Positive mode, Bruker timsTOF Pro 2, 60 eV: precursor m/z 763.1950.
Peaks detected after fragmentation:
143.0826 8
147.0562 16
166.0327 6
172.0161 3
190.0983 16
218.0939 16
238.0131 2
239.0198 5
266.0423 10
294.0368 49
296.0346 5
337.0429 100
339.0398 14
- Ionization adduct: [2M+H]+
- What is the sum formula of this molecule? C15H19N5O3S2
- Can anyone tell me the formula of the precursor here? C30H39N10O6S4+
- Number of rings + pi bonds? 9
- What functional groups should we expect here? amide; imide; methoxy; aniline nitrogen; urea; thioether; benzene ring
- Suggested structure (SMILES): O(C)c1ccccc1Nc1nnc(SC(C)C(=O)NC(=O)NCC)s1
